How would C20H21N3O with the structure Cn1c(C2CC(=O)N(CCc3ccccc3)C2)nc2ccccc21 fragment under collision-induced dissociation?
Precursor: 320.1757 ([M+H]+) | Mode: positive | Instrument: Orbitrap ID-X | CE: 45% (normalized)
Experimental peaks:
# Big peaks [>30%]
105.070 [C8H9+] / 134.096 [C9H12N+] / 187.087 [C11H11N2O+]
# Mid-size peaks [5-30%]
116.049 [C8H6N+] / 117.070 [C9H9+]
# Small peaks [<5%]
98.083 / 145.076 [C9H9N2+]
